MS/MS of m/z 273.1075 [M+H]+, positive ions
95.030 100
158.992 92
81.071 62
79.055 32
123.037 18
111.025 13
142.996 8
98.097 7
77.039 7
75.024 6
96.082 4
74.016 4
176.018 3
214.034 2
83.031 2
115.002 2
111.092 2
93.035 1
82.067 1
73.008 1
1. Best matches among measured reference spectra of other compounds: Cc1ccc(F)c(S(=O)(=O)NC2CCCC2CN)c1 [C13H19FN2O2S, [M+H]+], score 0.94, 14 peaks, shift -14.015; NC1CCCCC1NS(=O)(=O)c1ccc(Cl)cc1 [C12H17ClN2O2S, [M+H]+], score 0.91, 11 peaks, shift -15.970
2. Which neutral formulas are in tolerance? C14H21ClOS (+0.2 ppm), C20H13F (+0.3 ppm), C12H17FN2O2S (+2.7 ppm), C10H19F2O4P (+4.9 ppm), C9H21FN2O2S2 (-9.6 ppm); 29 CHNOPSFCl formulas within 10 ppm
3. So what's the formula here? C12H17FN2O2S
4. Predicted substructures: primary amine; sulfonamide; benzene ring; aryl fluoride
5. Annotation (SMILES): NCC1CCCC1NS(=O)(=O)c1ccccc1F
6. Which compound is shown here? N-[2-(aminomethyl)cyclopentyl]-2-fluorobenzene-1-sulfonamide
7. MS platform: Bruker timsTOF Pro 2
8. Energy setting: 40 eV
9. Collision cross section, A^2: 160.1
